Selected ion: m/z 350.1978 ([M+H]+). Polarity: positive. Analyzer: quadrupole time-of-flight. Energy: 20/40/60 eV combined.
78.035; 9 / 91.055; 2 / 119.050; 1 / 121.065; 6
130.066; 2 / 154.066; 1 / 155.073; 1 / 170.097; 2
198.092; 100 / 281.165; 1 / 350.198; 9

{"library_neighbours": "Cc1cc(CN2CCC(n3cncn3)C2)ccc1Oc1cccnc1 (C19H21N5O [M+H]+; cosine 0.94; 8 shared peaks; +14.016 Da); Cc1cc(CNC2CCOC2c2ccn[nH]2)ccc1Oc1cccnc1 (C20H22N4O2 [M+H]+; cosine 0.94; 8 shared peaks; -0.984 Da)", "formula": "C20H23N5O", "precursor_ion": "C20H24N5O+", "smiles": "Cc1cc(CN2CCC(n3cncn3)CC2)ccc1Oc1cccnc1"}
